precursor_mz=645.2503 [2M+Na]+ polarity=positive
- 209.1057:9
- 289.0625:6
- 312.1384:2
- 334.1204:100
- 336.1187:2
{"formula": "C14H21N3O3S", "groups": "lactam, sulfonamide, benzene ring", "smiles": "C1CC(=O)N(Cc2ccccc2CNS(=O)(=O)N(C)C)C1", "instrument": "Bruker timsTOF Pro 2", "collision_energy": "stepped 20/40/60 eV", "ccs": "241.7"}
